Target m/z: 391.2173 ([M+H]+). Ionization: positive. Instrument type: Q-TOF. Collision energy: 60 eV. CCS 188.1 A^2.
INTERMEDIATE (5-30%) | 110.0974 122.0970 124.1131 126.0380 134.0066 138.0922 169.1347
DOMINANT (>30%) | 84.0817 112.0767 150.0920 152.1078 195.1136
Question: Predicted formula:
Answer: C20H30N4O2S
Question: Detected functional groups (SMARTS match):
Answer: lactam; tertiary amine; urea; piperidine; pyrrolidine; thiophene
Question: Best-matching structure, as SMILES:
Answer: O=C1CC(C2CCCCN2C(=O)NCC(c2cccs2)N2CCCC2)CN1
Question: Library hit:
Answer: 2-(5-oxopyrrolidin-3-yl)-N-[2-(pyrrolidin-1-yl)-2-(thiophen-2-yl)ethyl]piperidine-1-carboxamide
